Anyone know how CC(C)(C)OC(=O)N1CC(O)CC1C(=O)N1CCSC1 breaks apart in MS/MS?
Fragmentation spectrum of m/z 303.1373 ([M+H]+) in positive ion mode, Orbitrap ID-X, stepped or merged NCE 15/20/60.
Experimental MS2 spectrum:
m/z 58.065 <3>(C3H8N+) 68.049 <18>(C4H6N+) 86.060 <100>(C4H8NO+) 203.085 <99>(C8H15N2O2S+) 247.075 <13>(C9H15N2O4S+).
